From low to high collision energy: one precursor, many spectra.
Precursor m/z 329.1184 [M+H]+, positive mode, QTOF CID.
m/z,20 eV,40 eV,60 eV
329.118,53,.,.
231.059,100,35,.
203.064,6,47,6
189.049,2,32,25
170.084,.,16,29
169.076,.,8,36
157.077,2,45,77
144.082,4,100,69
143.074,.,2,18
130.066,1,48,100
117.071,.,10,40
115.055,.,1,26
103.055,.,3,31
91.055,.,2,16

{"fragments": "231.059 C12H11N2OS+, 203.064 C11H11N2S+, 189.049 C10H9N2S+, 157.077 C10H9N2+, 91.055 C7H7+", "formula": "C15H16N6OS", "smiles": "Cc1ccccc1-n1ccnc1SCC(=O)NCc1c[nH]nn1", "name": "2-{[1-(2-methylphenyl)-1H-imidazol-2-yl]sulfanyl}-N-[(1H-1,2,3-triazol-4-yl)methyl]acetamide"}
